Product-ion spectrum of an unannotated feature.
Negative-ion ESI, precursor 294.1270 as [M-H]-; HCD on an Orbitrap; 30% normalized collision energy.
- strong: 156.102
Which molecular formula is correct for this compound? C14H18FN3O3
Report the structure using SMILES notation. O=C(O)CCC1CCCN(C(=O)Nc2cncc(F)c2)C1
